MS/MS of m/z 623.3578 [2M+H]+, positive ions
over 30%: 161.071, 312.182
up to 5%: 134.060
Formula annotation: C17H21N5O
Does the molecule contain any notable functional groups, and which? amide; pyridine; piperidine; pyrazole
SMILES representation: N(c1ccc(C(=O)N2CCCC(c3ccn[nH]3)C2)cn1)C1CC1
Instrument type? Bruker timsTOF Pro 2
Which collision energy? stepped 20/40/60 eV
Collision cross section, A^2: 246.9
